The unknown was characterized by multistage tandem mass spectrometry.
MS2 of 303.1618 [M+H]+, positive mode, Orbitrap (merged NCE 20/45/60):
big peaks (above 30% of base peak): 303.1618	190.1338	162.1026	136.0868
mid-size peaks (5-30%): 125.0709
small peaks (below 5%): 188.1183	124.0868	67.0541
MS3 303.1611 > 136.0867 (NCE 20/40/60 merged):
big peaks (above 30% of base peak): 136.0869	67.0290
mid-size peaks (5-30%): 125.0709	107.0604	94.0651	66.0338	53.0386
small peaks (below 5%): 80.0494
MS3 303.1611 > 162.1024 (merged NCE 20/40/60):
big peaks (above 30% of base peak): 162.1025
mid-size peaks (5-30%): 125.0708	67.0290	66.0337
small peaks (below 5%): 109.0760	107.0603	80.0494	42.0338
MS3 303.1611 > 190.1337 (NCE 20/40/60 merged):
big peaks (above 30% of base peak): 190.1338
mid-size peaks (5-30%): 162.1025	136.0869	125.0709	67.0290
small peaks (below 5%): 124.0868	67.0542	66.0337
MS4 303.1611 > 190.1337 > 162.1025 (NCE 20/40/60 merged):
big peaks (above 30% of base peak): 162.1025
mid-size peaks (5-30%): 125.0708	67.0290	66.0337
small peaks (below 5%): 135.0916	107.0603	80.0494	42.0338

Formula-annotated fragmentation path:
C16H20FN4O+ -(C9H10FNO)-> C7H10N3+
C16H20FN4O+ -(C7H8FNO)-> C9H12N3+
C16H20FN4O+ -(C5H4FNO)-> C11H16N3+ -(C2H4)-> C9H12N3+
Composition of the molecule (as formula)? C16H19FN4O. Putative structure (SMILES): Cc1cc(C)nc(N2CCC(COc3ccc(F)cn3)C2)n1.
